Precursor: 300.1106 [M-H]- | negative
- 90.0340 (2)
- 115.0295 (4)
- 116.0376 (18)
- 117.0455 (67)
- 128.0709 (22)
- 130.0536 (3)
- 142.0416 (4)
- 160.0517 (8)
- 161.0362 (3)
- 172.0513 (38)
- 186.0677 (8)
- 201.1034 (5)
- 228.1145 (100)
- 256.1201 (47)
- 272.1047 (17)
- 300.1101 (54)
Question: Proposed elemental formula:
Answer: C14H15N5O3
Question: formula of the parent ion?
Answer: C14H14N5O3-
Question: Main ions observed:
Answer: 256.1201 C13H14N5O-; 128.0709 C6H10NO2-
Question: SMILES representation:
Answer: O=C(O)C1CCCN(C(=O)c2ccc(-n3cnnn3)cc2)C1
Question: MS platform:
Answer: Bruker timsTOF Pro 2
Question: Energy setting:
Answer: 20/40/60 eV combined
Question: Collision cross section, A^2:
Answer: 174.9
